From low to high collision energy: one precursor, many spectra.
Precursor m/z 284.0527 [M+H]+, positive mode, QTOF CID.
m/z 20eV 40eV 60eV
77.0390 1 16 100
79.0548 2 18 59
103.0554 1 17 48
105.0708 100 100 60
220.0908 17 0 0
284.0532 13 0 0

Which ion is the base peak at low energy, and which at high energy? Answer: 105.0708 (C8H9+) and 77.0390 (C6H5+), respectively.
{"formula": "C11H13N3O2S2", "smiles": "Cc1nnc(NS(=O)(=O)CCc2ccccc2)s1"}
